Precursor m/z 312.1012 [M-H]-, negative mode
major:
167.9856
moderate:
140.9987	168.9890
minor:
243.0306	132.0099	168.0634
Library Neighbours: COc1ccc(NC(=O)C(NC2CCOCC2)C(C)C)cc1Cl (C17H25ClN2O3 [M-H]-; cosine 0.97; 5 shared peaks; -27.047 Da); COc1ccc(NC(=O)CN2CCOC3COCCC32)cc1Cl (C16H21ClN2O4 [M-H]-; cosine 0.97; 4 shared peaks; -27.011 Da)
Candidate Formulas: C15H20ClNO4 (+1.2 ppm), C16H21ClFNS (+5.6 ppm), C16H15N3O4 (+7.1 ppm), C13H19ClF3NO2 (+9.1 ppm); 46 CHNOPSFCl formulas within 10 ppm
Formula: C15H20ClNO4
Smiles: O=C(COCCO)Nc1ccc(OC2CCCC2)c(Cl)c1
Name: N-[3-chloro-4-(cyclopentyloxy)phenyl]-2-(2-hydroxyethoxy)acetamide
Instrument: Bruker timsTOF Pro 2
Collision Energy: 40 eV
Ccs: 178.5
